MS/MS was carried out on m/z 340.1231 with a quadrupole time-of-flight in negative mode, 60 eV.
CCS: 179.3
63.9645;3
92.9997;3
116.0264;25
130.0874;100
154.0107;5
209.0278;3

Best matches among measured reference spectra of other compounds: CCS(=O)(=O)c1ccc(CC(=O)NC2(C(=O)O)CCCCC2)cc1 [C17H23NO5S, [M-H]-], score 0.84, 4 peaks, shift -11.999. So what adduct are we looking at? [M-H]-. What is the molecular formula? C16H23NO5S. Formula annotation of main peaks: 154.0107 C7H6O2S-; 130.0874 C6H12NO2-; 116.0264 C8H4O-. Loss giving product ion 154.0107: C9H16NO3. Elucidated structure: CCS(=O)(=O)c1cccc(CC(=O)NC(CC(C)C)C(=O)O)c1. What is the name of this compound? (2R)-2-{2-[3-(ethanesulfonyl)phenyl]acetamido}-4-methylpentanoic acid.
